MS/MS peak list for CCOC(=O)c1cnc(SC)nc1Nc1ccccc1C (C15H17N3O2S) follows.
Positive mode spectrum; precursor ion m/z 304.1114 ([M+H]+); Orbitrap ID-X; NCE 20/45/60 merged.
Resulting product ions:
DOMINANT (above 30% of base peak): 185.071 258.069 [C13H12N3OS+] 276.080 [C13H14N3O2S+] 304.112 [C15H18N3O2S+]
INTERMEDIATE (5-30%): 130.065 142.065 156.068 157.076 158.060 203.081
MINOR (below 5%): 91.054 [C7H7+] 115.054 140.049 144.044 159.092 184.063 225.090 232.090 [C12H14N3S+]
